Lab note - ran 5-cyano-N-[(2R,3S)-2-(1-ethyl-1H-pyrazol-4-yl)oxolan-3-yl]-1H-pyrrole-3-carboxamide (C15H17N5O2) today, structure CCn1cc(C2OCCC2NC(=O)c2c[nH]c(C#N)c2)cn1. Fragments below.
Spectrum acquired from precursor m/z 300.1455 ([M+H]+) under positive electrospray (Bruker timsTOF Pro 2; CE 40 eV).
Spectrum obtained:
{86.061 : 75 = C4H8NO+; 91.029 : 53 = C5H3N2+; 95.061 : 34 = C5H7N2+; 97.077 : 38 = C5H9N2+; 109.077 : 144 = C6H9N2+; 119.025 : 1000 = C6H3N2O+; 123.093 : 64 = C7H11N2+; 135.092 : 65 = C8H11N2+; 136.087 : 50 = C7H10N3+; 137.071 : 47 = C7H9N2O+; 137.108 : 91 = C8H13N2+; 147.092 : 69 = C9H11N2+; 152.119 : 167 = C8H14N3+; 164.119 : 191 = C9H14N3+; 165.103 : 38 = C9H13N2O+; 182.129 : 125 = C9H16N3O+}
